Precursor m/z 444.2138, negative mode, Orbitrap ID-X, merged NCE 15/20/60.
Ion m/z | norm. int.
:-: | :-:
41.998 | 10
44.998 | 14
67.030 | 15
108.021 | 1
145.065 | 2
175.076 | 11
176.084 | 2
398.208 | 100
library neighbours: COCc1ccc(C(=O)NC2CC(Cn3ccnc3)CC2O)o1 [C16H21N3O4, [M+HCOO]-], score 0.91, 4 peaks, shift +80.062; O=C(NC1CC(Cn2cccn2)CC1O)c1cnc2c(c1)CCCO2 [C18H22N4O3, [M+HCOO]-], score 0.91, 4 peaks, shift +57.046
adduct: [M+HCOO]-
neutral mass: 399.2158
formula: C22H29N3O4
fragments: 398.208 C22H28N3O4-, 175.076 C11H11O2-, 67.030 C3H3N2-
neutral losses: CH2O2 (formic acid from the adduct) to 398.208
rdbe: 10
smiles: COc1ccc(C2(C(=O)NC3CC(Cn4ccnc4)CC3O)CCOCC2)cc1
